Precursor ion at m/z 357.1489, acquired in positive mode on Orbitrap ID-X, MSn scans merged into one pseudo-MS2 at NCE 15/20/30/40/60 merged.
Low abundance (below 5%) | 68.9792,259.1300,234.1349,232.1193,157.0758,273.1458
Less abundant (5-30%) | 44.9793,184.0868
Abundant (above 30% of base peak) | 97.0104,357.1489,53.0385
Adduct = [M+H]+
Candidate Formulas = C15H22FN4O3P (+0.8 ppm), C17H20N6OS (-0.9 ppm), C14H27ClFN2O3P (-4.4 ppm), C9H19ClF2N10O (+4.6 ppm); 42 CHNOPSFCl formulas within 5 ppm
Formula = C17H20N6OS
Fragments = 259.1300 C12H15N6O+, 232.1193 C11H14N5O+, 97.0104 C5H5S+, 53.0385 C4H5+
Smiles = Cn1ncc2c(N3CCCCC3)nc(C(=O)NCc3cccs3)nc21
